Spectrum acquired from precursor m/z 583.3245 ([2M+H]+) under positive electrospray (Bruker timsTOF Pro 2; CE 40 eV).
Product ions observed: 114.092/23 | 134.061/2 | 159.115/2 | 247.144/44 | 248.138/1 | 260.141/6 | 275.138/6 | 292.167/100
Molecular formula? C15H21N3O3. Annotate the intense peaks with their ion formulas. 292.167 C15H22N3O3+, 275.138 C15H19N2O3+, 260.141 C14H18N3O2+, 247.144 C14H19N2O2+, 114.092 C6H12NO+. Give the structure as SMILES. NC(=O)C1(COC)CCCN1C(=O)Cc1ccc(C)nc1.
